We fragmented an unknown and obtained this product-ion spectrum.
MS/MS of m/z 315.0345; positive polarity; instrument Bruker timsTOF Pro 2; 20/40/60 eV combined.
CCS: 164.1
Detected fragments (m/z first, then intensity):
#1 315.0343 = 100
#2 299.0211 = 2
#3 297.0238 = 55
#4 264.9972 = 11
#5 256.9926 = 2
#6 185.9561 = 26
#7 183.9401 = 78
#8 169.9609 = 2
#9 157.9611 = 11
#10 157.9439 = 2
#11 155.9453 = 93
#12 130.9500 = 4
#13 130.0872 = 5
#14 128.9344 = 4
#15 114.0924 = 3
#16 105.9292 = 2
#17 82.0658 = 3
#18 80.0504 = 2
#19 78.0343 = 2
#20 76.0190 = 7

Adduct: [M+H]+
Formula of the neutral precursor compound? C12H15BrN2O3
Structural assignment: COC1CC(CO)N(C(=O)c2cncc(Br)c2)C1
